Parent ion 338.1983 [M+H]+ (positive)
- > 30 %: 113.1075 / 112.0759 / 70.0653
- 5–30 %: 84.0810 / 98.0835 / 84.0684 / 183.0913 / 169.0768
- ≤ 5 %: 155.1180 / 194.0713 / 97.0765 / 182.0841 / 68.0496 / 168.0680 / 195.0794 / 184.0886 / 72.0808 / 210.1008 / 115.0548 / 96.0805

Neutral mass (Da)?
337.1903
Based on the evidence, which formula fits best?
C19H23N5O
Ion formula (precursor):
C19H24N5O+
Give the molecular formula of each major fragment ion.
113.1075 C6H13N2+, 112.0759 C6H10NO+, 70.0653 C4H8N+
Assigned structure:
CC(=O)N1CCN(CCNc2c(C#N)cnc3c(C)cccc23)CC1
Best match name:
4-{[2-(4-acetylpiperazin-1-yl)ethyl]amino}-8-methylquinoline-3-carbonitrile
Which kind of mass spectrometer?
Bruker timsTOF Pro 2
CE:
60 eV
CCS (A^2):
183.1
